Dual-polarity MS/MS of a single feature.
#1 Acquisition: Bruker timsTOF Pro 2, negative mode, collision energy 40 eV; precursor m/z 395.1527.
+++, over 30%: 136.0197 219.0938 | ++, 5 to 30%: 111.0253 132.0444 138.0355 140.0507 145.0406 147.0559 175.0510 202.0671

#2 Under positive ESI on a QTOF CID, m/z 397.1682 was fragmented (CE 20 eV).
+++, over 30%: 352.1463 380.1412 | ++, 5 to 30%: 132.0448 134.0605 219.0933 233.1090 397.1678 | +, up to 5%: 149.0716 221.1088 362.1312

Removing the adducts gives 396.1600 from 395.1527 as [M-H]-, 396.1609 from 397.1682 as [M+H]+.
- From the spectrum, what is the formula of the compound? C21H21FN4O3
- Which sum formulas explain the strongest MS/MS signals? from the [M+H]+ precursor, 380.1412 C21H19FN3O3+, 352.1463 C20H19FN3O2+, 233.1090 C13H14FN2O+, 134.0605 C8H8NO+, 132.0448 C8H6NO+
- In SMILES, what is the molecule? NC(=O)c1ccccc1NCC(=O)N1CCC(c2noc3cc(F)ccc23)CC1
